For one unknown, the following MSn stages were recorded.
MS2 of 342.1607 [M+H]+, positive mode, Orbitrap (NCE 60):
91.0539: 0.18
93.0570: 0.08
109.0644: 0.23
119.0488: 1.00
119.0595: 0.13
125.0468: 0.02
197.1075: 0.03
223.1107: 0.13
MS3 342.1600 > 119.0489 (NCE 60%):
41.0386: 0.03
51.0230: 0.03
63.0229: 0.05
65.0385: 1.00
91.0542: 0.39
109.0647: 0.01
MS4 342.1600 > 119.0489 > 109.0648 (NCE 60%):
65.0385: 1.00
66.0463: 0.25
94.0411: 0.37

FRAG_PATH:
C22H20N3O+ -(C14H13N3)-> C8H7O+
Formula: C22H19N3O
Give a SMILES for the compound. Cc1cccc(C(=O)Nc2c(-c3ccccc3)nc3cc(C)ccn23)c1
